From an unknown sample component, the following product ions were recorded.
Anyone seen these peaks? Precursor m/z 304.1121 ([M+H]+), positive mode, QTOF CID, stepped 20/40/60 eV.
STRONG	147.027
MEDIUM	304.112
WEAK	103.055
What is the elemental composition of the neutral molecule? C15H17N3O2S
Canonical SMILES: C1(C(N)=O)CN(Cc2csc3ccccc23)CC1C(N)=O
